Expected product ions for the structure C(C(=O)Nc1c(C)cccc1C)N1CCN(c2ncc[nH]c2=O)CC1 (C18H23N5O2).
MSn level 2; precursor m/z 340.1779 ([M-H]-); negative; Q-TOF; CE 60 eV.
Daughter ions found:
# dominant (above 30% of base peak)
81.033 [C5H5O-]	83.025 [C3H3N2O-]	109.029	120.081 [C8H10N-]	136.052 [C6H6N3O-]
# intermediate (5-30%)
82.017	109.040 [C5H5N2O-]	122.035 [C5H4N3O-]	130.066 [C9H8N-]	134.038 [C6H4N3O-]	159.092 [C10H11N2-]	179.093 [C8H11N4O-]
